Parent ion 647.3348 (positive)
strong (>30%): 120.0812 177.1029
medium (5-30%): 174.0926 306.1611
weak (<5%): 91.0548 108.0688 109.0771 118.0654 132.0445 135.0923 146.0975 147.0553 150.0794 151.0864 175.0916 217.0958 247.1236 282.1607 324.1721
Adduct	[2M+H]+
Neutral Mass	323.1634
Formula	C19H21N3O2
Smiles	CC(=O)Nc1cccc(NC2CCN(c3ccc(C)cc3)C2=O)c1
Instrument	Bruker timsTOF Pro 2
Collision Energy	60 eV
Ccs	247.9
